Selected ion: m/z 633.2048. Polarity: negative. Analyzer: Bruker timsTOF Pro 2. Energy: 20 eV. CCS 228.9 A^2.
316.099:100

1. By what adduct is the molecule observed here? [2M-H]-
2. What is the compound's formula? C17H16FNO4
